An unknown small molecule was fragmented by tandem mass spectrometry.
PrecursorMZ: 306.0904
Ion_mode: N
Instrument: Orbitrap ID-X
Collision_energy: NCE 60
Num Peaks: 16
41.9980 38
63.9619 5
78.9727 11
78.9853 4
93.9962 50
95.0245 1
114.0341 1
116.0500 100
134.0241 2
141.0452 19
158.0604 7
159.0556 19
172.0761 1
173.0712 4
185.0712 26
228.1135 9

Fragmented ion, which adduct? [M-H]-. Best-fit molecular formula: C14H17N3O3S. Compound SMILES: S(C)(=O)(=O)N1CCN(C(=O)c2cccc3cc[nH]c23)CC1.
